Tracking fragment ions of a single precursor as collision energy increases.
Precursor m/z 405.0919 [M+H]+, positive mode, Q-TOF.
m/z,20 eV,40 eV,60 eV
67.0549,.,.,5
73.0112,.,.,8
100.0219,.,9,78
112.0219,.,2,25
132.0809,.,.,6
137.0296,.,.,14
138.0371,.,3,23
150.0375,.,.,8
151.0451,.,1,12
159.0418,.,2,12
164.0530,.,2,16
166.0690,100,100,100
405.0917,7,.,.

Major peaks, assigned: 166.0690 C9H12NS+; 164.0530 C9H10NS+; 159.0418 C8H6F3+; 151.0451 C8H9NS+; 138.0371 C7H8NS+; 137.0296 C7H7NS+; 112.0219 C5H6NS+; 100.0219 C4H6NS+. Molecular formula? C17H19F3N2O2S2. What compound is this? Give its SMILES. Cc1csc(C2(NS(=O)(=O)Cc3cccc(C(F)(F)F)c3)CCCC2)n1. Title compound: N-[1-(4-methyl-1,3-thiazol-2-yl)cyclopentyl]-1-[3-(trifluoromethyl)phenyl]methanesulfonamide.
